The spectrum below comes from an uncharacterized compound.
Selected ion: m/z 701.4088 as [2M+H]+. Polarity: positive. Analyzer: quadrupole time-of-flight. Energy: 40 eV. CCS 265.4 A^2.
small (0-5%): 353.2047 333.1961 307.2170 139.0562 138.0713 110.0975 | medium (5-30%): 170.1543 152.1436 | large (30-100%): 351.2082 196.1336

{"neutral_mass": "350.2006", "fragments": "351.2082 C19H28FN2O3+; 196.1336 C11H18NO2+; 170.1543 C10H20NO+; 152.1436 C10H18N+; 138.0713 C8H9FN+", "formula": "C19H27FN2O3", "rdbe": "7", "smiles": "O=C(NCc1ccc(CO)c(F)c1)N1CCC(C2CCCCO2)CC1"}
